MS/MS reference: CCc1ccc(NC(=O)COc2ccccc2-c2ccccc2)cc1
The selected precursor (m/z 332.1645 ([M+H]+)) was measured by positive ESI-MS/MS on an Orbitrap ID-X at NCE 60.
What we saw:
mass | rel. int.
155.0850 | 100.0
165.0696 | 54.8
106.0647 | 39.7
119.0851 | 31.3
153.0695 | 27.5
134.0960 | 26.7
105.0695 | 22.5
183.0802 | 16.2
162.0910 | 13.9
91.0538 | 12.4
134.0595 | 12.4
94.0647 | 10.9
